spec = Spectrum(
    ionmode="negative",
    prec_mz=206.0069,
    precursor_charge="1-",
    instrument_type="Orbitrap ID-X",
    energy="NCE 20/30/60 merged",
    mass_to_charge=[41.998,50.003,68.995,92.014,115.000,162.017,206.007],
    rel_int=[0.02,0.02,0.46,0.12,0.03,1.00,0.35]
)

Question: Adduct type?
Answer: [M-H]-
Question: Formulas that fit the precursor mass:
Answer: C7H4F3NO3 (-0.7 ppm), C5H9N3O2S2 (+2.7 ppm), C10H3F2NO2 (+4.8 ppm); 4 CHNOPSFCl formulas within 5 ppm
Question: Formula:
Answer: C7H4F3NO3
Question: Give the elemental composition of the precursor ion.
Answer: C7H3F3NO3-
Question: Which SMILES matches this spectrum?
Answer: O=C(O)c1ccc(C(F)(F)F)[nH]c1=O
